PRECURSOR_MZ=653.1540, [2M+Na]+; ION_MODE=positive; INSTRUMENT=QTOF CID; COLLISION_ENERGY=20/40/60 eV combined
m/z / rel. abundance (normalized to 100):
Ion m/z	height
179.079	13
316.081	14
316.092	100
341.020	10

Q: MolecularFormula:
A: C13H12F3N3O3
Q: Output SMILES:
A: CC(C)(NC(=O)c1cncc(O)c1)c1cc(C(F)(F)F)on1
